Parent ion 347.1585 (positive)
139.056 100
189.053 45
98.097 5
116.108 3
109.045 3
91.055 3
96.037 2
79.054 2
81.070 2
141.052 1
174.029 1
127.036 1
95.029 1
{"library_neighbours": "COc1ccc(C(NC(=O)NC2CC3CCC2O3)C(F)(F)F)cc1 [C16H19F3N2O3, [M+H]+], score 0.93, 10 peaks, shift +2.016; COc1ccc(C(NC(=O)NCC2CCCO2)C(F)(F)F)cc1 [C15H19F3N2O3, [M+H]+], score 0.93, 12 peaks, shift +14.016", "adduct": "[M+H]+", "formula": "C16H21F3N2O3", "fragments": "189.053 C9H8F3O+, 116.108 C6H14NO+, 98.097 C6H12N+", "smiles": "COc1ccc(C(NC(=O)N2CCCC(CO)C2)C(F)(F)F)cc1", "instrument": "Bruker timsTOF Pro 2", "collision_energy": "60 eV", "ccs": "175.3"}
